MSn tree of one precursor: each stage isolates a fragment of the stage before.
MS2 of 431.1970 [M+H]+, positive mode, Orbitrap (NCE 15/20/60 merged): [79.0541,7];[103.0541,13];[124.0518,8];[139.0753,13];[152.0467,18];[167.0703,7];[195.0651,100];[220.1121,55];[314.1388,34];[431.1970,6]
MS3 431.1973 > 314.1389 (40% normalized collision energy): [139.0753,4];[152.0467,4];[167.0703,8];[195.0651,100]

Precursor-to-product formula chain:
C26H27N2O4+ -(C8H7N)-> C18H20NO4+
Q: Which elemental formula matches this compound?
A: C26H26N2O4
Q: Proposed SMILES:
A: COc1cc(C(=O)NCC(c2ccccc2)c2c[nH]c3ccccc23)cc(OC)c1OC
